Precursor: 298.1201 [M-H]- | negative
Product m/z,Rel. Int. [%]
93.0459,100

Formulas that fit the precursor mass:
C16H17N3O3 (+1.3 ppm), C9H23ClN5O2P (-1.4 ppm), C14H19F2N3S (+2.0 ppm), C11H18ClN7O (+4.1 ppm); 32 CHNOPSFCl formulas within 10 ppm
Candidate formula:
C16H17N3O3
Identify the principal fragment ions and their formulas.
93.0459 C5H5N2-
If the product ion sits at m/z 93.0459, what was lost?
C11H11NO3
Double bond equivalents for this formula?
10
Structure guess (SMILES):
n1cccc(NC(=O)CCNC(=O)c2ccc(OC)cc2)c1
Instrument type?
Bruker timsTOF Pro 2
Collision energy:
40 eV
